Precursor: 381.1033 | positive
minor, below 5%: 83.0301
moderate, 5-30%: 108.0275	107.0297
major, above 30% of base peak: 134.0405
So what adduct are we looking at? [M+H]+
Give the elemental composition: C16H17FN4O4S
Precursor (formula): C16H18FN4O4S+
Lost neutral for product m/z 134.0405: C8H13N3O4S
Structure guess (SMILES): Cc1noc(C2CN(S(=O)(=O)Cc3ccc(F)cc3C#N)CC(C)O2)n1
Which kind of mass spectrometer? Bruker timsTOF Pro 2
CE: 60 eV
CCS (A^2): 178.9
